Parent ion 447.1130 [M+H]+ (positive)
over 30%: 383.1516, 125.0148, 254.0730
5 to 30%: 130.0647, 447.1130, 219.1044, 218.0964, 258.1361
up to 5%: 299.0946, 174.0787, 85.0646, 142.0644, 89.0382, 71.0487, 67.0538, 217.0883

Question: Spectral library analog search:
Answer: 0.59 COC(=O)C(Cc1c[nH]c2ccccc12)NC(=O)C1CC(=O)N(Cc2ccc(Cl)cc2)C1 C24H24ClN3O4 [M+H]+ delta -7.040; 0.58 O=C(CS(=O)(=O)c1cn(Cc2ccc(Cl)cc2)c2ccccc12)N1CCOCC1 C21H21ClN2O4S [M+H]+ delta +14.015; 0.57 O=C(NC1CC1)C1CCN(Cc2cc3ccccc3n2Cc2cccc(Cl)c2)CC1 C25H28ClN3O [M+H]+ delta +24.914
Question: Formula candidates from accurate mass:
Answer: C18H21F2N2O7P (+0.6 ppm), C22H23ClN2O4S (-2.2 ppm), C15H28ClF4O4PS (-3.0 ppm), C22H20ClF5O2 (-3.3 ppm), C15H20ClF5N6S (-4.8 ppm); 162 CHNOPSFCl formulas within 5 ppm
Question: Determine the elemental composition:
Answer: C22H23ClN2O4S
Question: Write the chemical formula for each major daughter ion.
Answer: 258.1361 C15H18N2O2+; 174.0787 C10H10N2O+; 130.0647 C9H8N+; 125.0148 C7H6Cl+; 85.0646 C5H9O+
Question: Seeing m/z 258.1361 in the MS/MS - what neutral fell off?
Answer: C7H6ClO2S
Question: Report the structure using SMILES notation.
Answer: O=C(Cn1cc(S(=O)(=O)Cc2ccccc2Cl)c2ccccc21)NCC1CCCO1
Question: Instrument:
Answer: Orbitrap ID-X
Question: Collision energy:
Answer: NCE 15/20/60 merged
